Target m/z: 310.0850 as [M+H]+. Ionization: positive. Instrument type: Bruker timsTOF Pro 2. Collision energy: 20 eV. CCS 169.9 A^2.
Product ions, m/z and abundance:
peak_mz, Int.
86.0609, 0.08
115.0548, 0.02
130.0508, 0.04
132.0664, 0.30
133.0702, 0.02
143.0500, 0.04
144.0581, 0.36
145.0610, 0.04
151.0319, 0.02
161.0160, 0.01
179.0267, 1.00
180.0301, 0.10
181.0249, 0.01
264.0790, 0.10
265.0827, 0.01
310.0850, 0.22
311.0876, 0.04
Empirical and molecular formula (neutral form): C15H16ClNO4
Annotated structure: O=C(O)C1CN(C(=O)C2CC2c2cccc(Cl)c2)CCO1
